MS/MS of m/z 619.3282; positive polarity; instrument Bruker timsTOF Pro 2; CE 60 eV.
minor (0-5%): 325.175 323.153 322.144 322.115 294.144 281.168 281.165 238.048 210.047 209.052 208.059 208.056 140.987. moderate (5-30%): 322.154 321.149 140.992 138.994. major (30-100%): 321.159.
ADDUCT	[2M+Na]+
FORMULA	C15H23FN2O3
SMILES	CNC(=O)C1(COC)CCCN1C(=O)C(F)=C1CCCC1
